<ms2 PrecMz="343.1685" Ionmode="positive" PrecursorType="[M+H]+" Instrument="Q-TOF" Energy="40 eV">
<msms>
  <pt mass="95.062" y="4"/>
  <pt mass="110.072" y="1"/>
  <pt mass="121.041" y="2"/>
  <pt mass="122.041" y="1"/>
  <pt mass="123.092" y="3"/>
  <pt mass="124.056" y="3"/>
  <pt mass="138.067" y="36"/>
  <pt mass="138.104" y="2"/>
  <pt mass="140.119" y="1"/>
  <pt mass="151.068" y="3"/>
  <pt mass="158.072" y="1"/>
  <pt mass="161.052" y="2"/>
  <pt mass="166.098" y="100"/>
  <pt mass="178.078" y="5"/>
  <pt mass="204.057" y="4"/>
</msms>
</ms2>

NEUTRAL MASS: 342.1604
PRECURSOR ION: C17H20FN6O+
FRAGMENTS: 204.057 C10H7FN3O+, 178.078 C9H9FN3+, 166.098 C8H12N3O+, 138.067 C6H8N3O+
FORMULA: C17H19FN6O
RDBE: 11
SMILES: CCn1nc(C)c(NC(=O)Nc2cnn(-c3ccccc3F)c2)c1C
NAME: 3-(1-ethyl-3,5-dimethyl-1H-pyrazol-4-yl)-1-[1-(2-fluorophenyl)-1H-pyrazol-4-yl]urea
